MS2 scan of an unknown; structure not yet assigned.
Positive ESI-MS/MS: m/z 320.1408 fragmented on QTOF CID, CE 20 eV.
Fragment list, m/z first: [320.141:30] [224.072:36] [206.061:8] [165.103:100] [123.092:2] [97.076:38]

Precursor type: [M+H]+. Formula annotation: C16H18FN3O3. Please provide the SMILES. Cc1cc(C)n(C(C)CC(=O)Nc2cc(C(=O)O)ccc2F)n1.
